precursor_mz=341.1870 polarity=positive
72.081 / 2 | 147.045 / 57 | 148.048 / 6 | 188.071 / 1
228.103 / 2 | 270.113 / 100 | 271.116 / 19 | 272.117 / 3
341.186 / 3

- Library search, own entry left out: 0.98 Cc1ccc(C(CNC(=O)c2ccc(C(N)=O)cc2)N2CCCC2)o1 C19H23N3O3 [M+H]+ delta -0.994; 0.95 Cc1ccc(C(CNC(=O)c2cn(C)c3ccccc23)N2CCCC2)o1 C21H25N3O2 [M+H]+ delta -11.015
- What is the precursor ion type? [M+H]+
- Formula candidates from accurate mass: C14H30Cl2N4O (+0.2 ppm), C18H29O4P (-1.8 ppm), C19H29ClO3 (-2.3 ppm), C20H24N2O3 (+3.0 ppm); 41 CHNOPSFCl formulas within 10 ppm
- Formula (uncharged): C20H24N2O3
- Best-matching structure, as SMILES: Cc1ccc(C(CNC(=O)c2ccc3c(c2)COC3)N2CCCC2)o1
- So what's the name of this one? N-[2-(5-methylfuran-2-yl)-2-(pyrrolidin-1-yl)ethyl]-1,3-dihydro-2-benzofuran-5-carboxamide
- MS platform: Bruker timsTOF Pro 2
- Collision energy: 20 eV
- CCS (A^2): 187.5
